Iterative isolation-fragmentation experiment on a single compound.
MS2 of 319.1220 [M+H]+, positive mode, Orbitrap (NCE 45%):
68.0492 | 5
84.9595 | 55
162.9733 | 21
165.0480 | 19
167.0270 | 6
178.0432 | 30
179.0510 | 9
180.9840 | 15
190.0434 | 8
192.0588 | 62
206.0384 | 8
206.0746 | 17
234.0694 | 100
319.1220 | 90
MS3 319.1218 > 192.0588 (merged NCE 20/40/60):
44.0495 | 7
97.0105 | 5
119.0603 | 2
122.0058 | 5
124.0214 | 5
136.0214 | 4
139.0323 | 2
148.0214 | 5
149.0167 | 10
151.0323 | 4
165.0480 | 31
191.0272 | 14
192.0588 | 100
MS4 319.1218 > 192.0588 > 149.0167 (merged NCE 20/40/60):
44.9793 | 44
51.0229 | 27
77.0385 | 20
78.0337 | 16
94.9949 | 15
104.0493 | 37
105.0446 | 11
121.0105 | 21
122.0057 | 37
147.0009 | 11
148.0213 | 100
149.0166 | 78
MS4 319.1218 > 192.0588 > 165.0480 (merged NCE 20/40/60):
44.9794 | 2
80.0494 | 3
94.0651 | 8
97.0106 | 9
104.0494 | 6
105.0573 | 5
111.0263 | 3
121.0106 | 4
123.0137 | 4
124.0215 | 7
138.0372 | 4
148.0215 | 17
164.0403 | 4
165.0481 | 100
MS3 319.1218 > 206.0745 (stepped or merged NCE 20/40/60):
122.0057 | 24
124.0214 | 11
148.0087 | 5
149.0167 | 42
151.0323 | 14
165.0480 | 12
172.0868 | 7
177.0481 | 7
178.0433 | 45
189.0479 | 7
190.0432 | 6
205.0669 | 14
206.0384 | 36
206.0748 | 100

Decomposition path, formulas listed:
C15H19N4O2S+ -(C6H9NO2)-> C9H10N3S+ -(C2H5N)-> C7H5N2S+
C15H19N4O2S+ -(C6H9NO2)-> C9H10N3S+ -(CHN)-> C8H9N2S+
C15H19N4O2S+ -(C5H7NO2)-> C10H12N3S+
FORMULA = C15H18N4O2S
NAME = N-cyclopropyl-4-{7-methylthieno[3,2-d]pyrimidin-4-yl}morpholine-2-carboxamide
SMILES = O=C(NC1CC1)C1CN(c2ncnc3c(C)csc23)CCO1
